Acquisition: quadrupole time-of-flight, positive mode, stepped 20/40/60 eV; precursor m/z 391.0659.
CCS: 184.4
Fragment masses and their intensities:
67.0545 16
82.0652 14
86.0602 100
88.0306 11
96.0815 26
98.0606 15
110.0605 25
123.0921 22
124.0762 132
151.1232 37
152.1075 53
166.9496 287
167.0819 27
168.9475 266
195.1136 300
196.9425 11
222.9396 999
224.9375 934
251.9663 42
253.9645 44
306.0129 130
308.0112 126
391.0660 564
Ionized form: [M+H]+
Formula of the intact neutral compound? C18H19BrN2O3
Write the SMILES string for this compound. O=C(c1cc2cc(Br)ccc2o1)N1CCC(N2CCCC2=O)CC1
